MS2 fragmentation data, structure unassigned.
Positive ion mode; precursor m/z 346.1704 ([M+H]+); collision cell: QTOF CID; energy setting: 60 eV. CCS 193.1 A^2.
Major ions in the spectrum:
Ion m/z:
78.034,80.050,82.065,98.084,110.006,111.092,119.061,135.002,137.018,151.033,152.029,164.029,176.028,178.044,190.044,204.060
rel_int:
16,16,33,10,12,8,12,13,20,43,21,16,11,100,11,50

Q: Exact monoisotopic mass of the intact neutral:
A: 345.1623
Q: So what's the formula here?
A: C17H23N5OS
Q: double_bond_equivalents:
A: 9
Q: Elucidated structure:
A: C1CN(c2nc3cccnc3s2)CCN1CC(=O)NCC1CCC1
